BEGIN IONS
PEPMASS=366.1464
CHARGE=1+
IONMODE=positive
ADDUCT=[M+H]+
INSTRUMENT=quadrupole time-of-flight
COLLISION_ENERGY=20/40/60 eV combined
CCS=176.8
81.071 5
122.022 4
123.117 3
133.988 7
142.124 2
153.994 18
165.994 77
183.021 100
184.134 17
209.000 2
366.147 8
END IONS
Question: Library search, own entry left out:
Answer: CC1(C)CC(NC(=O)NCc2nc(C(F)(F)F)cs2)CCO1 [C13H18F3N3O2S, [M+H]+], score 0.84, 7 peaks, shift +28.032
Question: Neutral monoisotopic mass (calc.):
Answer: 365.1385
Question: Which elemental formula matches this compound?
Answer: C15H22F3N3O2S
Question: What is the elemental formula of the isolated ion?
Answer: C15H23F3N3O2S+
Question: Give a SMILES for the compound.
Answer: CC(C)C1OCCCC1CNC(=O)NCc1nc(C(F)(F)F)cs1
